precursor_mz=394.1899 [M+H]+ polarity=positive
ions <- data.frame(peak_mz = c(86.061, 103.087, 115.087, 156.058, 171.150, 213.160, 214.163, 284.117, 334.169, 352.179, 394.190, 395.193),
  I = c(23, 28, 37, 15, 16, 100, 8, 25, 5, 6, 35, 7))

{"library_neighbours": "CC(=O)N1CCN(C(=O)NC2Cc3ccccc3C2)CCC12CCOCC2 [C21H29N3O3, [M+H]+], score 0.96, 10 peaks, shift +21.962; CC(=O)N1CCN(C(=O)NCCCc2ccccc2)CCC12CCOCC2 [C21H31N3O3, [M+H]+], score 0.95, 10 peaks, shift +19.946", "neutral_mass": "393.1819", "formula": "C20H28ClN3O3", "smiles": "CC(=O)N1CCN(C(=O)NCCc2cccc(Cl)c2)CCC12CCOCC2", "instrument": "Bruker timsTOF Pro 2", "collision_energy": "20 eV", "ccs": "182.7"}
